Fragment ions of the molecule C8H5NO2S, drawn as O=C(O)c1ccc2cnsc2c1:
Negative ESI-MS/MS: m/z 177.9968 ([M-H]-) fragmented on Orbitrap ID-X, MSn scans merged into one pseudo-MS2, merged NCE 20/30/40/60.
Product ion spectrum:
M/Z  abundance
57.9754  52
80.9802  4
104.9802  3
106.9957  3
131.9910  6
134.0066  100
177.9966  5
